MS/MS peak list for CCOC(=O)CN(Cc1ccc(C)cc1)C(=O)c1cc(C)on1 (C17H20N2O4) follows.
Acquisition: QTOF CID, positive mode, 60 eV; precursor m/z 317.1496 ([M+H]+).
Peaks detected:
          MZ     height %
      77.039           22
      79.054           19
     103.055           17
     105.070          100
CCS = 178.8
